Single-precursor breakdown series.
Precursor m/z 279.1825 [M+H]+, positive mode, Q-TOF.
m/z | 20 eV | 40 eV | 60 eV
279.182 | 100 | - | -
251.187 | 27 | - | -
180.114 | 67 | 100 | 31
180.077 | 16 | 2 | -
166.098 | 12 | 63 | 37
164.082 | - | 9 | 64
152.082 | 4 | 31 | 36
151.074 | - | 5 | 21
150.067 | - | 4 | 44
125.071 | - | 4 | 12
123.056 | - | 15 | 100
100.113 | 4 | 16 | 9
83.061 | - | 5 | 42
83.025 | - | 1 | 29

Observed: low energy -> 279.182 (C14H23N4O2+) base peak; high energy -> 123.056 (C6H7N2O+) base peak.
Fragments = 251.187 C13H23N4O+; 180.114 C9H14N3O+; 180.077 C8H10N3O2+; 166.098 C8H12N3O+; 164.082 C8H10N3O+; 152.082 C7H10N3O+; 150.067 C7H8N3O+; 125.071 C6H9N2O+
Formula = C14H22N4O2
Smiles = C(C(C)C)N1CCN(c2nc(C)cc(OC)n2)CC1=O
